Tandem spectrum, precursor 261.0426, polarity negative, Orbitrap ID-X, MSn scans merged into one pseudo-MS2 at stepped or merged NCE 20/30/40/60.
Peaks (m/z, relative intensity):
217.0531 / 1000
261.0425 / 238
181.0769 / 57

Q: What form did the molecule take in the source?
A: [M-H]-
Q: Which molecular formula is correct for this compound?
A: C13H11ClN2O2
Q: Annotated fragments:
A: 217.0531 C12H10ClN2-, 181.0769 C12H9N2-
Q: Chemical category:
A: Pyridines and derivatives / Pyridinecarboxylic acids and derivatives
Q: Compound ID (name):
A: Clonixin
Q: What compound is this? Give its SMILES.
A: O=C(O)c1cccnc1Nc1cccc(Cl)c1C
